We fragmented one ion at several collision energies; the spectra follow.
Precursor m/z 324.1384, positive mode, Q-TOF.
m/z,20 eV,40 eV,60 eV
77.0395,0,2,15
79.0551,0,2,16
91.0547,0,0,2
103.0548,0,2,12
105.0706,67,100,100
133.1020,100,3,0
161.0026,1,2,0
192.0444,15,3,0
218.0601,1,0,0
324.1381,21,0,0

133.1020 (C10H13+) dominates at low energy and 105.0706 (C8H9+) at high energy.
- Adduct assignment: [M+H]+
- Propose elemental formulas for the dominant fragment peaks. 133.1020 C10H13+, 105.0706 C8H9+, 103.0548 C8H7+, 79.0551 C6H7+, 77.0395 C6H5+
- Which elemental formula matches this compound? C15H21N3O3S
- Any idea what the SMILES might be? Cc1ccc(CC(C)N(C)S(=O)(=O)c2c(N)noc2C)cc1
